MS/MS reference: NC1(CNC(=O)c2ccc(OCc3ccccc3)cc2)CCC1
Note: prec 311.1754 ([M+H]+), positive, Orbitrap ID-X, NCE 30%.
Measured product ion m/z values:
++ [5 to 30%]	294.149 [C19H20NO2+] / 84.081 [C5H10N+]
+++ [over 30%]	211.076 [C14H11O2+] / 91.054 [C7H7+]
